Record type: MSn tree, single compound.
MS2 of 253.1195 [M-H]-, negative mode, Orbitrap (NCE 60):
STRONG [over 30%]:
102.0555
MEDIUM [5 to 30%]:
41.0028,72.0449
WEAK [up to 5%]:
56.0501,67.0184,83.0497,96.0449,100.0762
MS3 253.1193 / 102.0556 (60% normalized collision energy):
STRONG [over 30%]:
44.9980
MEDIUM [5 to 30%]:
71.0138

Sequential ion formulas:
C12H17N2O4-, minus C8H9NO2 gives C4H8NO2-
Chemical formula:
C12H18N2O4
Any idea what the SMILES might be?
Cc1noc(C)c1CCC(=O)N(C)C(C)C(=O)O
